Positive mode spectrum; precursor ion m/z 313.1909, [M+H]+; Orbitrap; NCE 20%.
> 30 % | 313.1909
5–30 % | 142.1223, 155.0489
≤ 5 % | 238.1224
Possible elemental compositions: C19H24N2O2 (-0.5 ppm), C14H27F3N2S (-3.5 ppm), C14H24F4N2O (+3.7 ppm); 13 CHNOPSFCl formulas within 5 ppm. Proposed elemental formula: C19H24N2O2. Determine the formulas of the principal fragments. 155.0489 C11H7O+, 142.1223 C8H16NO+. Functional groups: amide; methoxy; tertiary amine; benzene ring; piperidine. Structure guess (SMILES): c1cc2ccccc2cc1C(=O)NC1CCN(CCOC)CC1.
